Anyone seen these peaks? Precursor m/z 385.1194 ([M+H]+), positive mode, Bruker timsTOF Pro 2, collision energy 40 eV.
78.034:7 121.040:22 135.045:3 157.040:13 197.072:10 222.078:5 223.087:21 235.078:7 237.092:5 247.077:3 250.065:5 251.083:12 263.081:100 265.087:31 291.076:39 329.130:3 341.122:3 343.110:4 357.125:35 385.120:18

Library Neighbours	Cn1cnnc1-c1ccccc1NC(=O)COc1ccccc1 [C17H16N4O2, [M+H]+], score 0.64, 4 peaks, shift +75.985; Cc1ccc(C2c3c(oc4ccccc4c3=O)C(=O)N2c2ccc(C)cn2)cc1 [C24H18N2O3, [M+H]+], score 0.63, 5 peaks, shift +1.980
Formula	C23H16N2O4
Rdbe	17
Groups	lactam; phenol; benzene ring; pyridine
Smiles	Cc1ccc2oc3c(c(=O)c2c1)C(c1cccc(O)c1)N(c1ccccn1)C3=O
